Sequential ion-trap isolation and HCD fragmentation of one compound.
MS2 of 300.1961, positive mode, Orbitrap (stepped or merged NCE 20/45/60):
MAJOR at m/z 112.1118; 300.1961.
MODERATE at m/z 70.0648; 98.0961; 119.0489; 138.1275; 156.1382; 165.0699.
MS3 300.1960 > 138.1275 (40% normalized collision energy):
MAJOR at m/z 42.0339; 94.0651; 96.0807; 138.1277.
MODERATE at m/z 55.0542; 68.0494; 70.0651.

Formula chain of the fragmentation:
C19H26NO2+ -(C10H10O2)-> C9H16N+
Adduct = [M+H]+
Formula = C19H25NO2
Smiles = CC1CCN(CC(O)COc2ccc3ccccc3c2)CC1
